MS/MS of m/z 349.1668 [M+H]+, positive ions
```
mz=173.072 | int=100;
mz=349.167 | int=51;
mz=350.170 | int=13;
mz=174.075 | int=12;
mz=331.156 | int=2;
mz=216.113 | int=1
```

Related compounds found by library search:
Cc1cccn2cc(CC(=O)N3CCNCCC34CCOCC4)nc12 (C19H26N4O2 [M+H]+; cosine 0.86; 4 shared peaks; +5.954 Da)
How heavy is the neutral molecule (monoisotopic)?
348.1586
Which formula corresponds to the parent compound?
C20H20N4O2
Output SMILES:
Cc1nc2cc(C(=O)NC3CCN(c4ccccc4)C3=O)ccc2n1C
MS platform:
Bruker timsTOF Pro 2
Energy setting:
20 eV
Collision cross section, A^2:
197.8
